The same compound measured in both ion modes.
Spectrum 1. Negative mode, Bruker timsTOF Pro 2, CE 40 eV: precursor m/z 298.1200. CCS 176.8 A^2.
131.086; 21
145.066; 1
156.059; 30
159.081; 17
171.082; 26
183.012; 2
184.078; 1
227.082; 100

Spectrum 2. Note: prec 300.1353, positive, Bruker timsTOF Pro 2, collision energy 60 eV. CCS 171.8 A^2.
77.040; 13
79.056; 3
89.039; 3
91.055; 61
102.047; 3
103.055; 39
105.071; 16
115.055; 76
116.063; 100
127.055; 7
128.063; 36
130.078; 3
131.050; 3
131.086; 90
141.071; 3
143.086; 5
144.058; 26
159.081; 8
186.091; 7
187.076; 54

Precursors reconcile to 299.1273 from 298.1200 as [M-H]-, 299.1280 from 300.1353 as [M+H]+.
1. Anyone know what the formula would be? C16H17N3O3
2. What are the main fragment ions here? from the [M-H]- precursor, 171.082 C12H11O-; 159.081 C11H11O-; 131.086 C10H11-
3. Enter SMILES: CCc1ccc2oc(C(=O)Nc3nonc3CC)c(C)c2c1
